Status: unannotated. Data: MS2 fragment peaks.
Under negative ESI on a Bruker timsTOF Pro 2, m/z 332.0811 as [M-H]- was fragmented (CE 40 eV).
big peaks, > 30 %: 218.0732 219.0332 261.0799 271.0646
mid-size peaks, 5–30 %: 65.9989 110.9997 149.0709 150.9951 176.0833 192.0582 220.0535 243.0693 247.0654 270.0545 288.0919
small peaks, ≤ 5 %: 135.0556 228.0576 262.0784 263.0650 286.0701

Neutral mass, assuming [M-H]-: 332.0811 + 1.0073 = 333.0884 Da.
Of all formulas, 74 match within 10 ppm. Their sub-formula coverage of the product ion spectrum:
C11H13F2N5O5 -0.3 ppm, 100%
C16H16ClN3O3 +1.1 ppm, 98%
C12H17FN3O5P -1.8 ppm, 100%
C13H17ClFN3O4 -2.4 ppm, 99%
C10H17ClN7O2P +4.2 ppm, 100%
Same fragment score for C16H16ClN3O3 and C11H13F2N5O5; reported formula C16H16ClN3O3 (error +1.1 ppm, RDBE 10).
Here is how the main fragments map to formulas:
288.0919 C15H15ClN3O-, loss of carbon dioxide (CO2)
271.0646 C15H12ClN2O-, loss of CH3NO2
270.0545 C15H11ClN2O-, loss of CH4NO2
220.0535 C12H11ClNO-, loss of C4H4N2O2
192.0582 C11H11ClN-, loss of C5H4N2O3
176.0833 C9H10N3O-, loss of C7H5ClO2
150.9951 C8H4ClO-, loss of C8H11N3O2
149.0709 C8H9N2O-, loss of C8H6ClNO2
110.9997 C6H4Cl-, loss of C10H11N3O3
Likely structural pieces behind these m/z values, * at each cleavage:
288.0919 *c1cc(C(=O)N2CCCCC2c2ccc(Cl)cc2)n[nH]1
220.0535 *C(=O)N1CCCCC1c1ccc(Cl)cc1
192.0582 *N1CCCCC1c1ccc(Cl)cc1
176.0833 *c1cc(C(=O)N2CCCCC2*)n[nH]1
Solution: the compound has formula C16H16ClN3O3 and SMILES O=C(O)c1cc(C(=O)N2CCCCC2c2ccc(Cl)cc2)n[nH]1.
